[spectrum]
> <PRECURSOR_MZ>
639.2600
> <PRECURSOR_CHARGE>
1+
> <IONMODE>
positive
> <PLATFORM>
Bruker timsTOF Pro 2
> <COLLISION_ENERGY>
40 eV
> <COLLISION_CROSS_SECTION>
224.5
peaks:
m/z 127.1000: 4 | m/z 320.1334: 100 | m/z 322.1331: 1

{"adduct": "[2M+H]+", "neutral_mass": "319.1256", "formula": "C12H16F3N5O2", "groups": "amide, lactam, trifluoromethyl", "smiles": "C(=O)(NCc1nncn1CC)C1CC(=O)N(CC(F)(F)F)C1"}
